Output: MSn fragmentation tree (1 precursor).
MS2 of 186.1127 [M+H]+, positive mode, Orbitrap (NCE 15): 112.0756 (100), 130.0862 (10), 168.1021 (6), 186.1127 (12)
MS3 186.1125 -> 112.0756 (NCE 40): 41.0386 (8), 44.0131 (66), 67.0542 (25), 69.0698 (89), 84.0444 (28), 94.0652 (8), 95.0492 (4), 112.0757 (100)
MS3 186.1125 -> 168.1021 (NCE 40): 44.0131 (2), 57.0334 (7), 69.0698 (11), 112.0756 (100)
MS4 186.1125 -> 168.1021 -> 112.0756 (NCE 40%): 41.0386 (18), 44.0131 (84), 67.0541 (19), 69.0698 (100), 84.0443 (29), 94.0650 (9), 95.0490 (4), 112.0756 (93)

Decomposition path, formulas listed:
C9H16NO3+ -(C3H6O2)-> C6H10NO+
C9H16NO3+ -(H2O)-> C9H14NO2+ -(C3H4O)-> C6H10NO+
formula	C9H15NO3
smiles	CCC(=O)NC1CCC(C(=O)O)C1
